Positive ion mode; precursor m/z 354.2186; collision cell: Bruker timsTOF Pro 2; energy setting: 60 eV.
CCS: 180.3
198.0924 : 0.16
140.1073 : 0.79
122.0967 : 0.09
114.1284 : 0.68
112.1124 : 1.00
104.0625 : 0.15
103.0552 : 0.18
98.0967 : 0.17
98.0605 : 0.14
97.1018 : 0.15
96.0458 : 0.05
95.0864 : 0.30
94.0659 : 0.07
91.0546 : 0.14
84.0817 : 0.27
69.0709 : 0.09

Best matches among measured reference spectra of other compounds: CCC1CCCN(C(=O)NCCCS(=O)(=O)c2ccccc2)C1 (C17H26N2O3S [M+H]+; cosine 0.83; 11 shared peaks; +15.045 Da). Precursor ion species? [M+H]+. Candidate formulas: C16H30F3N3S (+0.2 ppm), C18H28FN3O3 (-0.4 ppm), C21H27N3O2 (+2.8 ppm), C16H33FNO4P (-5.1 ppm), C14H24FN9O (+7.2 ppm); 31 CHNOPSFCl formulas within 10 ppm. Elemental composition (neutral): C21H27N3O2. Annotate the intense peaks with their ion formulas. 140.1073 C8H14NO+; 114.1284 C7H16N+; 112.1124 C7H14N+. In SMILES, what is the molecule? O=C(NCc1ccc(Cn2ccccc2=O)cc1)N1CCCCCCC1.
